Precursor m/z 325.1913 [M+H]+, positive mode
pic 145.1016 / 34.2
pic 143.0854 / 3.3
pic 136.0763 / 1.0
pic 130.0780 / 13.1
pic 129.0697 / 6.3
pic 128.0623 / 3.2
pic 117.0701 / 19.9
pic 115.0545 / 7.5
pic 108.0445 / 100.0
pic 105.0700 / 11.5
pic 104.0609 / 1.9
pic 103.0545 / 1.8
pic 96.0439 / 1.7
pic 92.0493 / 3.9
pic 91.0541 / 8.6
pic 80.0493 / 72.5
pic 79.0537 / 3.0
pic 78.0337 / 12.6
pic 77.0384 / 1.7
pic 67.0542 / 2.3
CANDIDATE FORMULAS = C20H24N2O2 (+0.8 ppm), C12H28N4O4S (+2.8 ppm), C18H29O3P (-4.3 ppm), C13H29FN4S2 (+7.0 ppm); 28 CHNOPSFCl formulas within 10 ppm
FORMULA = C20H24N2O2
FRAGMENTS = 145.1016 C11H13+; 108.0445 C6H6NO+; 80.0493 C5H6N+
DIAGNOSTIC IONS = 91.0541 = benzyl/tropylium
GROUPS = amide; benzene ring; pyridine
SMILES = CCOc1ncccc1CNC(=O)Cc1ccc2c(c1)CCCC2
INSTRUMENT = Bruker timsTOF Pro 2
COLLISION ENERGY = 60 eV
CCS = 182.1
